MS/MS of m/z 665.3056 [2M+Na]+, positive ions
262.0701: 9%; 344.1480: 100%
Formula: C17H23NO5
Precursor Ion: C34H46N2NaO10+
Name: cyclohexyl 3-methoxy-4-[(methylcarbamoyl)methoxy]benzoate
Smiles: O(C)c1cc(C(=O)OC2CCCCC2)ccc1OCC(=O)NC
Instrument: Bruker timsTOF Pro 2
Collision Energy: 40 eV
Ccs: 267.8
